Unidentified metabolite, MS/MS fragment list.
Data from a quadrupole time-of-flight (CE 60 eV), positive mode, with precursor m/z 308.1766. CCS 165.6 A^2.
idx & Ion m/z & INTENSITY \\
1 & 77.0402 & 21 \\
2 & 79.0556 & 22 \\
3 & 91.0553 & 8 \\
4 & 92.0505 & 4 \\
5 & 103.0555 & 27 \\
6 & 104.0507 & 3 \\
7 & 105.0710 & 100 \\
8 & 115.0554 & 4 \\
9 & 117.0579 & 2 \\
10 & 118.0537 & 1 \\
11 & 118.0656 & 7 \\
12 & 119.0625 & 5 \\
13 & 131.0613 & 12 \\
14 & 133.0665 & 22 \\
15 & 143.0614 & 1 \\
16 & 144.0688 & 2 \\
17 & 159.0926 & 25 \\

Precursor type [M+H]+; M(neutral) = 308.1766 - 1.0073 = 307.1693 Da.
16 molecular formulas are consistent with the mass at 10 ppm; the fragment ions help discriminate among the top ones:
C16H22FN3O2 -0.9 ppm, 100%
C17H26NO2P -2.6 ppm, 85%
C19H21N3O +2.8 ppm, 100%
C12H18FN9 +7.8 ppm, 92%
C16H25N3OS -8.2 ppm, 100%
Fragment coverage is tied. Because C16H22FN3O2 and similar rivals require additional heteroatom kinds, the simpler C19H21N3O is chosen (+2.8 ppm; RDBE 11).
Which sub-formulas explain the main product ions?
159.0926 C10H11N2+, loss of C9H11NO
133.0665 C9H9O+, loss of C10H13N3
131.0613 C8H7N2+, loss of C11H15NO
105.0710 C8H9+, loss of C11H13N3O
103.0555 C8H7+, loss of C11H15N3O
79.0556 C6H7+, loss of C13H15N3O
77.0402 C6H5+, loss of C13H17N3O; phenyl
Structural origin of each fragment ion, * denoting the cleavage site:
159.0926 *Cc1nc2ccccc2n1CC
133.0665 *C1CCOc2ccccc21
79.0556 *c1ccccc1*
77.0402 *c1ccccc1*
With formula C19H21N3O, the structure that explains the spectrum is c1cccc2c1C(NCc1nc3ccccc3n1CC)CCO2.
